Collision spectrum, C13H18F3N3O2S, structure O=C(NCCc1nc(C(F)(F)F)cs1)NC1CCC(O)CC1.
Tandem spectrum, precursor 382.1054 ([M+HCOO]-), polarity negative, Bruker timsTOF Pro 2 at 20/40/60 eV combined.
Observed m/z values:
strong, 30-100% | 157.0989 165.9943
medium, 5-30% | 145.9884 169.0973 336.0983 382.1051
weak, 0-5% | 124.9661 177.9935
CCS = 187.6
